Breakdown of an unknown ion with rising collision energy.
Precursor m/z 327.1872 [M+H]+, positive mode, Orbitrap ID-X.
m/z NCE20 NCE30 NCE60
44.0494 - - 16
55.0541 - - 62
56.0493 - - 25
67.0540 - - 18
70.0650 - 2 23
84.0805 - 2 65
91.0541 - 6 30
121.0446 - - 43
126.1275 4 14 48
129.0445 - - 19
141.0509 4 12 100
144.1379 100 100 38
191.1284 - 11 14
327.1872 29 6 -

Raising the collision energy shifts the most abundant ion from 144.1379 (C8H18NO+) to 141.0509 (C8H7F2+).
Q: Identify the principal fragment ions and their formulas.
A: 144.1379 C8H18NO+, 141.0509 C8H7F2+, 126.1275 C8H16N+, 121.0446 C8H6F+, 91.0541 C7H7+, 84.0805 C5H10N+, 70.0650 C4H8N+, 67.0540 C5H7+
Q: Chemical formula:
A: C17H24F2N2O2
Q: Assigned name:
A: N-[(1R)-1-(2,4-difluorophenyl)ethyl]-4-ethyl-4-(hydroxymethyl)piperidine-1-carboxamide
Q: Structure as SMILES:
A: CCC1(CO)CCN(C(=O)NC(C)c2ccc(F)cc2F)CC1
